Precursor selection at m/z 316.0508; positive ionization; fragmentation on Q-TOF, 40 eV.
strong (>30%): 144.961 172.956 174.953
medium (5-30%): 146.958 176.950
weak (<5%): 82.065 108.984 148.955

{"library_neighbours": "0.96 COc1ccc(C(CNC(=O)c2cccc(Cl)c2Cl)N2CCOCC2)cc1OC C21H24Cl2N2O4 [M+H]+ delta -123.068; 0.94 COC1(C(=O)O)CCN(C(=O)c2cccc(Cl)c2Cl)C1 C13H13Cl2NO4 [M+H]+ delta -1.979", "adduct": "[M+H]+", "neutral_mass": "315.0429", "candidate_formulas": "C14H15Cl2NO3 (+2.0 ppm), C20H10ClNO (-5.0 ppm), C9H15Cl2F4NO2 (+6.1 ppm), C11H19Cl2NO3S (-8.7 ppm); 70 CHNOPSFCl formulas within 10 ppm", "formula": "C14H15Cl2NO3", "fragments": "172.956 C7H3Cl2O+; 144.961 C6H3Cl2+", "smiles": "COC(=O)C1CCN(C(=O)c2ccc(Cl)c(Cl)c2)CC1", "name": "methyl 1-(3,4-dichlorobenzoyl)piperidine-4-carboxylate"}
